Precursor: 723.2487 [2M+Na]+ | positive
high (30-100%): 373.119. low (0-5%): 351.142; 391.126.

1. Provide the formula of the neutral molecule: C17H22N2O4S
2. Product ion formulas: 373.119 C17H22N2NaO4S+
3. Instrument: Bruker timsTOF Pro 2
4. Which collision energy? 20/40 eV combined
5. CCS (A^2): 271.4
